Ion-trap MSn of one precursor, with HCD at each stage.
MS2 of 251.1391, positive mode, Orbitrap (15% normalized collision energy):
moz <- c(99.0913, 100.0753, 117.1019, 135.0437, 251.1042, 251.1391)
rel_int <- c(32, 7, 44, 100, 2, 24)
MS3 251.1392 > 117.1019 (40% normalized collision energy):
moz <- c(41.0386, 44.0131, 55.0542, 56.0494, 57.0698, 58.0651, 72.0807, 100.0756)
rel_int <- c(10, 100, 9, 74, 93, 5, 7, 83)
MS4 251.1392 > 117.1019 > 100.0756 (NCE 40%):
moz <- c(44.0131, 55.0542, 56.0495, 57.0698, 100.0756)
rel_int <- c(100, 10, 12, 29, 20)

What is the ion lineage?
C13H19N2O3+ -(C8H6O2)-> C5H13N2O+ -(H3N)-> C5H10NO+
Adduct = [M+H]+
Formula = C13H18N2O3
Smiles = Cc1cc(C(=O)NCCCCC(N)=O)ccc1O
